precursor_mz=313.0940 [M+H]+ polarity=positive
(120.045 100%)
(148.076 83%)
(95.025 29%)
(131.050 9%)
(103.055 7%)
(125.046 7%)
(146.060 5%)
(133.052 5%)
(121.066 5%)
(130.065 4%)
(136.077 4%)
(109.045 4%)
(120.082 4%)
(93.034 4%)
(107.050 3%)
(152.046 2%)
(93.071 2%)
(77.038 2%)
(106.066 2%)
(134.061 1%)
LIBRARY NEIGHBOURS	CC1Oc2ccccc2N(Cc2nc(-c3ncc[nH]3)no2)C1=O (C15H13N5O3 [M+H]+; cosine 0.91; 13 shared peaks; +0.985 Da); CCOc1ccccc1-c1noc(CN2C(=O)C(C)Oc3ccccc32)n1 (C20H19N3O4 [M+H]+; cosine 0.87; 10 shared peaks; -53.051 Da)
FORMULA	C15H12N4O4
FRAGMENTS	148.076 C9H10NO+; 146.060 C9H8NO+; 131.050 C9H7O+; 120.045 C7H6NO+; 103.055 C8H7+
RDBE	12
NAME	2-methyl-4-{[3-(1,3-oxazol-4-yl)-1,2,4-oxadiazol-5-yl]methyl}-3,4-dihydro-2H-1,4-benzoxazin-3-one
SMILES	CC1Oc2ccccc2N(Cc2nc(-c3cocn3)no2)C1=O
INSTRUMENT	Bruker timsTOF Pro 2
COLLISION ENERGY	40 eV
